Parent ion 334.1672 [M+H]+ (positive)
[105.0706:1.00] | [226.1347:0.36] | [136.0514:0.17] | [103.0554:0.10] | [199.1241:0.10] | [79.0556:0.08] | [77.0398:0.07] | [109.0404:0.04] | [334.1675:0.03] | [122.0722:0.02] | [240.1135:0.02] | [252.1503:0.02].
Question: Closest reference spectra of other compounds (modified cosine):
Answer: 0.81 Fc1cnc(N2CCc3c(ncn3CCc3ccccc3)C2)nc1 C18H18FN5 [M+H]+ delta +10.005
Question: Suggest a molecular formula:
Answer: C19H19N5O
Question: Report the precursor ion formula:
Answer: C19H20N5O+
Question: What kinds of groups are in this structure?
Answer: amide, benzene ring, imidazole
Question: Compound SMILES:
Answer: C(Cc1ccccc1)n1cnc2c1CCN(C(=O)c1ccnnc1)C2
Question: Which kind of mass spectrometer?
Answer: Bruker timsTOF Pro 2
Question: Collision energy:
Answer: 40 eV
Question: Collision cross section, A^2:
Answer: 182.5
